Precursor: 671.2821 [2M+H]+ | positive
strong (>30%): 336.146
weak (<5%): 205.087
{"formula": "C17H21NO6", "groups": "carboxylic acid, amide, benzene ring, morpholine", "smiles": "O=C(O)C1CN(C(=O)c2cccc(OCC3CCCO3)c2)CCO1", "instrument": "Bruker timsTOF Pro 2", "collision_energy": "20 eV", "ccs": "239.4"}
